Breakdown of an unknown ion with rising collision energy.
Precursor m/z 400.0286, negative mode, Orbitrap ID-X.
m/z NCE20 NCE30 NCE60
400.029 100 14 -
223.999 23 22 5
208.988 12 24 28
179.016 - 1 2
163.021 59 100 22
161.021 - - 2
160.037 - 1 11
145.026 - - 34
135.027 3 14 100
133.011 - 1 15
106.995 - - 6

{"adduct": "[M-H]-", "formula": "C17H14F3NO3S2", "smiles": "O=S(=O)(NCC(c1ccsc1)c1ccco1)c1cccc(C(F)(F)F)c1"}
